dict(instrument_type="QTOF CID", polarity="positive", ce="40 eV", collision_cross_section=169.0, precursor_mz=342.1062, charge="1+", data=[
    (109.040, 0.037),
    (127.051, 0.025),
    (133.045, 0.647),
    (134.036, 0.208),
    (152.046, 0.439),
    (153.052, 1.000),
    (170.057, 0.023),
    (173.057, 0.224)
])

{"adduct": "[M+H]+", "neutral_mass": "341.0987", "candidate_formulas": "C15H14F3N3O3 (+0.6 ppm), C21H15N3S (+0.7 ppm), C8H14F3N9OS (-1.4 ppm), C9H20Cl2F3N5O (-2.3 ppm); 81 CHNOPSFCl formulas within 10 ppm", "formula": "C15H14F3N3O3", "precursor_ion": "C15H15F3N3O3+", "fragments": "173.057 C9H8F3+; 153.052 C9H7F2+; 133.045 C9H6F+; 109.040 C5H5N2O+", "smiles": "CC(NC(=O)c1c(C(=O)O)cnn1C)c1ccccc1C(F)(F)F"}
